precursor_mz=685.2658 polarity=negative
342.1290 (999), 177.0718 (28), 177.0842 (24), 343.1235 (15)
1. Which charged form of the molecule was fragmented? [2M-H]-
2. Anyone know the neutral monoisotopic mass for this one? 343.1366
3. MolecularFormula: C15H22FN3O3S
4. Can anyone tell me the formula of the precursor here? C30H43F2N6O6S2-
5. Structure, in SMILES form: NS(=O)(=O)CC1CCN(C(=O)NCCc2cccc(F)c2)CC1
6. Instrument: Bruker timsTOF Pro 2
7. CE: 20 eV
8. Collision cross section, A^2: 256.3
